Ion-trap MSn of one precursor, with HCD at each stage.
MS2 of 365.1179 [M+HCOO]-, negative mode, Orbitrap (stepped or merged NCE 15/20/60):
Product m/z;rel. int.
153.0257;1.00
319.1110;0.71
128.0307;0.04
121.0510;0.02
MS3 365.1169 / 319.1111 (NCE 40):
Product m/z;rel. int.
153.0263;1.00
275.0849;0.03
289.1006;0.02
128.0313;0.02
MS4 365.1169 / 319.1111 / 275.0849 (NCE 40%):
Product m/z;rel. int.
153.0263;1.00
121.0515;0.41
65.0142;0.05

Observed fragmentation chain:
C15H15F2N6O3-, minus CH2O2 gives C14H13F2N6O-, minus C2H4O gives C12H9F2N6-
1. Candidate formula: C14H14F2N6O
2. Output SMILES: c1(NCCO)nc(Nc2ccc(F)c(F)c2)nc2c1cnn2C
